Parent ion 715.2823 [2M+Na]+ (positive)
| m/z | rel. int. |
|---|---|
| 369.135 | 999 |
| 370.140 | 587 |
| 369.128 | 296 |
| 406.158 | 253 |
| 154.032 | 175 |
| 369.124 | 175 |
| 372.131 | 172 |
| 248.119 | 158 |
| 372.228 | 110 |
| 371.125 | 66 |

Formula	C17H22N4O2S
Smiles	CC(NC(=O)c1cccs1)C(=O)Nc1ccnn1C1CCCCC1
Name	N-(1-cyclohexyl-1H-pyrazol-5-yl)-2-[(thiophen-2-yl)formamido]propanamide
Instrument	Bruker timsTOF Pro 2
Collision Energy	60 eV
Ccs	262.3
